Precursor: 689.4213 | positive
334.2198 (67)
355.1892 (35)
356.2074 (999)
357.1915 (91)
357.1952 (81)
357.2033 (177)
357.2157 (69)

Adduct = [2M+Na]+
Formula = C17H27N5O2
Rdbe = 7
Instrument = Bruker timsTOF Pro 2
Collision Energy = 40 eV
Ccs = 268.7
